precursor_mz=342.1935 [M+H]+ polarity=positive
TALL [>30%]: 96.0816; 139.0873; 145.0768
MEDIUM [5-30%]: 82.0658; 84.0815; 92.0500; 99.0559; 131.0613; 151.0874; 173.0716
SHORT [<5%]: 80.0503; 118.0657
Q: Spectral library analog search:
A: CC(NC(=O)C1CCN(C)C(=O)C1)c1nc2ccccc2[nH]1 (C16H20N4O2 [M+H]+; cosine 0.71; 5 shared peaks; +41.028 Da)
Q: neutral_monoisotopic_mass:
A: 341.1852
Q: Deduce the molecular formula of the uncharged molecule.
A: C18H23N5O2
Q: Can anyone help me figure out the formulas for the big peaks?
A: 145.0768 C9H9N2+; 139.0873 C7H11N2O+; 131.0613 C8H7N2+; 99.0559 C4H7N2O+; 96.0816 C6H10N+
Q: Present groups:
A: amide, urea, benzene ring, piperidine, imidazole
Q: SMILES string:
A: Cc1nc2ccccc2n1CC(=O)N1CCCC(N2CCNC2=O)C1
Q: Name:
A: 1-{1-[2-(2-methyl-1H-1,3-benzodiazol-1-yl)acetyl]piperidin-3-yl}imidazolidin-2-one
Q: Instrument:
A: Bruker timsTOF Pro 2
Q: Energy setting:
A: 60 eV
Q: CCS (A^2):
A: 178.2
